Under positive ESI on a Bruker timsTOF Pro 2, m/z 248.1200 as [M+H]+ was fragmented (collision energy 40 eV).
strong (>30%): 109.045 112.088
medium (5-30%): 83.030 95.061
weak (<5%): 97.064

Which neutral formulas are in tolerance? C15H18ClN (-0.2 ppm), C5H16ClF2N7 (+1.4 ppm), C13H14FN3O (+2.6 ppm), C6H11F2N9 (+8.8 ppm); 12 CHNOPSFCl formulas within 10 ppm
Q: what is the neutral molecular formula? C13H14FN3O
For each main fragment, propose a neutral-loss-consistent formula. 112.088 C5H10N3+, 109.045 C7H6F+, 95.061 C5H7N2+
RDBE: 8
Proposed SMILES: [nH]1nc(C)c(C)c1NC(=O)Cc1cccc(F)c1
